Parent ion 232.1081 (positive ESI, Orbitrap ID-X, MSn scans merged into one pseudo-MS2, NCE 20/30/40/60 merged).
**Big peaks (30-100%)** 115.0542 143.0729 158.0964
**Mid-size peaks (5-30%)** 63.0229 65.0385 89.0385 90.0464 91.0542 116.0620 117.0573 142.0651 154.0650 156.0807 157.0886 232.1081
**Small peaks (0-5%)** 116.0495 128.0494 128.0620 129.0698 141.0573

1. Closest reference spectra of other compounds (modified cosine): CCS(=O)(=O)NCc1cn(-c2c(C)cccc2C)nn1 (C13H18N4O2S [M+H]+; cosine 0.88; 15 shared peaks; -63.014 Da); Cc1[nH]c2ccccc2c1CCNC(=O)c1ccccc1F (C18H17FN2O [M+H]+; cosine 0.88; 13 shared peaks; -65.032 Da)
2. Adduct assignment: [M+H]+
3. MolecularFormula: C12H13N3O2
4. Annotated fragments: 91.0542 C7H7+, 90.0464 C7H6+, 89.0385 C7H5+
5. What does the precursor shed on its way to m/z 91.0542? C5H7N3O2
6. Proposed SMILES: c1(C)ccc(-n2nnc(CC(=O)O)c2C)cc1
